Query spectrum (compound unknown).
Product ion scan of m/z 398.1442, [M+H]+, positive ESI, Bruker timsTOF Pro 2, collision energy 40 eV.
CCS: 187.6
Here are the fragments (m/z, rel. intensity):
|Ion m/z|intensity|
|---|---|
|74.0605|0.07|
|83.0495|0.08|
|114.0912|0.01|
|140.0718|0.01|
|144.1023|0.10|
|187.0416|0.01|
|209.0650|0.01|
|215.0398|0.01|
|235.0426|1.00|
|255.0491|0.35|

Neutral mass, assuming [M+H]+: 398.1442 - 1.0073 = 397.1369 Da.
Tolerance 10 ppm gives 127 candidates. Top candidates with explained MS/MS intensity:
C18H22F2N3O3P +0.6 ppm, 100%
C13H20N9O4P -1.7 ppm, 100%
C17H18F3N5O3 +1.9 ppm, 100%
Both C17H18F3N5O3 and C13H20N9O4P account for the product ions equally. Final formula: C17H18F3N5O3 (+1.9 ppm, RDBE 10).
Consistent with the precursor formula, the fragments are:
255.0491 C10H6F3N4O+, loss of C7H13NO2
235.0426 C10H5F2N4O+, loss of C7H14FNO2
144.1023 C7H14NO2+, loss of C10H5F3N4O
83.0495 C5H7O+, loss of C12H12F3N5O2
74.0605 C3H8NO+, loss of C14H11F3N4O2
It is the C17H18F3N5O3 compound drawn as c1ccnc(-n2ccc(NC(=O)N3CCOC4(CCOC4)C3)n2)c1C(F)(F)F.
